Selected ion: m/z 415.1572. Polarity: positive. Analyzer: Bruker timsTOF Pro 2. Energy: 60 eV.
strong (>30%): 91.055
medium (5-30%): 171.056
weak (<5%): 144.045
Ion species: [M+H]+
Formulas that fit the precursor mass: C24H19FN4O2 (+1.7 ppm), C15H24F6O6 (+5.4 ppm), C11H24ClFN10O2S (+5.4 ppm), C10H26Cl2F2N8O3 (+6.3 ppm); 171 CHNOPSFCl formulas within 10 ppm
Formula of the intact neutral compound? C24H19FN4O2
Formula, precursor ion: C24H20FN4O2+
Functional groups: amide, benzene ring, pyrazole, aryl fluoride
Top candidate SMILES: c1ccccc1Cn1cc(C(=O)Nc2ccc(F)c(C(N)=O)c2)c(-c2ccccc2)n1
